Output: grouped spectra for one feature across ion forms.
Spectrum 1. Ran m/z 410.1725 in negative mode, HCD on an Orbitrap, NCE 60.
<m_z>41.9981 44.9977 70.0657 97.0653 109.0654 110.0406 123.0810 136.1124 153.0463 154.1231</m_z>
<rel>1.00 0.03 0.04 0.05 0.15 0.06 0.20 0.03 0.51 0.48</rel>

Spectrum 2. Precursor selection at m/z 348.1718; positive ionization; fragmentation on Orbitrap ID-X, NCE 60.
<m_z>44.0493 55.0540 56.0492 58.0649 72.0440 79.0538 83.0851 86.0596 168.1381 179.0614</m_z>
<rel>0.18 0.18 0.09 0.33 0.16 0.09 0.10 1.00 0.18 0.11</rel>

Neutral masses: 365.1743 from 410.1725 as [M+HCOO]-; 365.1751 from 348.1718 as [M+H-H2O]+.
1. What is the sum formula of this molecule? C18H24FN3O4
2. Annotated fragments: from the [M+HCOO]- precursor, 154.1231 C9H16NO-, 123.0810 C8H11O-, 110.0406 C6H5FN-, 109.0654 C7H9O-, 41.9981 CNO-
3. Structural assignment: NC(=O)c1cc(NC(=O)N2CCOCC2C2CCCCC2O)ccc1F
